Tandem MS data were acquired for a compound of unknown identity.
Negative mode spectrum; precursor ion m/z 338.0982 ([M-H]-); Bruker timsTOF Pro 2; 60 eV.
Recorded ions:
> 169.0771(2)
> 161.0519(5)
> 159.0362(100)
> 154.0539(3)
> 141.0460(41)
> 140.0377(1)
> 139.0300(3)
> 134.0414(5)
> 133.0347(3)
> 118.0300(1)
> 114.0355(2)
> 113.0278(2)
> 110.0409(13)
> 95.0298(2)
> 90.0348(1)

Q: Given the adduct [M-H]-, what is the neutral mass? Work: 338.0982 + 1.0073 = 339.1055 Da.
Mass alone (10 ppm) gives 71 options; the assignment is C15H18FN3O3S, error +0.5 ppm, RDBE 8.
Fragment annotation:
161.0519 C9H6FN2-, loss of C6H11NO3S
159.0362 C9H4FN2-, loss of C6H13NO3S
141.0460 C9H5N2-, loss of C6H12FNO3S
139.0300 C9H3N2-, loss of C6H14FNO3S
Product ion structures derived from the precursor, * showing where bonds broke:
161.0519 *c1cnn(-c2ccccc2F)c1
159.0362 *c1cnn(-c2ccccc2F)c1
141.0460 *c1cnn(-c2ccccc2*)c1
139.0300 *c1cnn(-c2ccccc2*)c1
Everything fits 1-(2-fluorophenyl)-N-[1-(2-hydroxyethyl)cyclobutyl]-1H-pyrazole-4-sulfonamide, C15H18FN3O3S, SMILES O=S(=O)(NC1(CCO)CCC1)c1cnn(-c2ccccc2F)c1.
